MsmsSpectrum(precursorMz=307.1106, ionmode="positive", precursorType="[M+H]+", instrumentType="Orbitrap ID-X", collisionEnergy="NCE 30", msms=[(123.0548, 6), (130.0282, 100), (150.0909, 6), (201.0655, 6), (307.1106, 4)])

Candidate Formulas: C11H22F3O2PS (+1.0 ppm), C15H18N2O3S (-1.6 ppm), C12H16F2N2O5 (+1.9 ppm); 29 CHNOPSFCl formulas within 5 ppm
Formula: C15H18N2O3S
Fragments: 130.0282 C8H4NO+
Smiles: C(C(C)C)S(=O)(=O)C1CN(C(=O)c2ccc(C#N)cc2)C1
